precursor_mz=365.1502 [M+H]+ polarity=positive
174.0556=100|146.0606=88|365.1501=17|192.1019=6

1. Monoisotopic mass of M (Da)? 364.1423
2. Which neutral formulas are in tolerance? C14H17F5N6 (-1.5 ppm), C21H20N2O4 (+1.7 ppm), C10H23ClF2N6O4 (-2.2 ppm), C18H27ClF2OS (-2.7 ppm), C18H21F5O2 (-8.9 ppm); 95 CHNOPSFCl formulas within 10 ppm
3. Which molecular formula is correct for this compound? C21H20N2O4
4. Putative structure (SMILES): O=C(O)C1CN(C(=O)CN2Cc3ccccc3C2=O)CC1c1ccccc1
5. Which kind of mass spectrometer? Bruker timsTOF Pro 2
6. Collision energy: 20 eV
7. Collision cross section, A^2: 188.6
